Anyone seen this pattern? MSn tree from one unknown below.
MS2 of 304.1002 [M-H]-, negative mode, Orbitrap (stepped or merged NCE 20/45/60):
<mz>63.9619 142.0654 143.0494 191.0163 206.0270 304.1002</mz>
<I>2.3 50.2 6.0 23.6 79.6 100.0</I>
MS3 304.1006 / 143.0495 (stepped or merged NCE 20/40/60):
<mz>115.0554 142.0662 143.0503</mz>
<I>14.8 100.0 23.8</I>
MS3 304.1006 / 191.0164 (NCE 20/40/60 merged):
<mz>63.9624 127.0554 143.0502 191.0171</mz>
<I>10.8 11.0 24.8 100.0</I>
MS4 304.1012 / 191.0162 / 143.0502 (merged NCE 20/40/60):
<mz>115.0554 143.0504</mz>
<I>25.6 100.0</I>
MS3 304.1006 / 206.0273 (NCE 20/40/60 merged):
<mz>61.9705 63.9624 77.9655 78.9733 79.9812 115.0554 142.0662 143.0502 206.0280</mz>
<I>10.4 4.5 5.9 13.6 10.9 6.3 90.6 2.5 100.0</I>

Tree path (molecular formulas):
C16H18NO3S-, minus C6H11NO gives C10H7O2S-, minus OS gives C10H7O-
C16H18NO3S-, minus C6H10O gives C10H8NO2S-
formula: C16H19NO3S
smiles: c1cc(S(=O)(=O)NCC2(O)CCCC2)cc2ccccc12
